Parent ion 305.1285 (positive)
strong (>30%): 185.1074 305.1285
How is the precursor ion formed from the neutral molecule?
[M+H]+
Composition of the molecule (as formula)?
C19H16N2O2
Precursor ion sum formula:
C19H17N2O2+
Give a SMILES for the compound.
O=C(Nc1ccc(Cc2ccncc2)cc1)c1ccccc1O
MS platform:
Orbitrap ID-X
Energy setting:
NCE 20%
